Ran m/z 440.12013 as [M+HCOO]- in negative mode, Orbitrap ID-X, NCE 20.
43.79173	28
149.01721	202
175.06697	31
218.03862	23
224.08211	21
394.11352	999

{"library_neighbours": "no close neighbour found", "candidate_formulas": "C20H18FN5OS (+0.8 ppm), C15H18F5N5S (+4.1 ppm), C12H22F5N5S2 (-4.4 ppm); 70 CHNOPSFCl formulas within 5 ppm", "formula": "C20H18FN5OS", "fragments": "394.11352 C20H17FN5OS-; 149.01721 C7H5N2S-", "rdbe": "14", "smiles": "c1cc(-c2cc(C(=O)NCCn3ccc(-c4ccsc4)n3)n(C)n2)ccc1F"}
